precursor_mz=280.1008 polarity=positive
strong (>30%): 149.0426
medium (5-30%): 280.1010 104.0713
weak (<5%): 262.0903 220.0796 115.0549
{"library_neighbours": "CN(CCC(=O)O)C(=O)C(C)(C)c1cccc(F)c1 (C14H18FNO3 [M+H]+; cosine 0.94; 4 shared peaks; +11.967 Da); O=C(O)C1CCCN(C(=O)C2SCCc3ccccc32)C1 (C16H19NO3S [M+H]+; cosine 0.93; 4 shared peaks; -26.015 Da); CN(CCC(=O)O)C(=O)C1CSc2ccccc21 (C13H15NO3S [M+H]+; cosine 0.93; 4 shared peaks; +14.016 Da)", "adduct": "[M+H]+", "neutral_mass": "279.0929", "formula": "C14H17NO3S", "precursor_ion": "C14H18NO3S+", "fragments": "262.0903 C14H16NO2S+, 149.0426 C9H9S+, 104.0713 C4H10NO2+", "neutral_losses": "H2O (water) to 262.0903", "smiles": "CN(CCC(=O)O)C(=O)C1SCCc2ccccc21", "instrument": "Bruker timsTOF Pro 2", "collision_energy": "20 eV", "ccs": "159.0"}
